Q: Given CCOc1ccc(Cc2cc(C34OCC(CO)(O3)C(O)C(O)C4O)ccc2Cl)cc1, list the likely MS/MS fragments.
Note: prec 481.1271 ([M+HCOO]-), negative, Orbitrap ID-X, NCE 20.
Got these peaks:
44.998 100
303.078 92 C17H16ClO3-
435.120 47 C22H24ClO7-
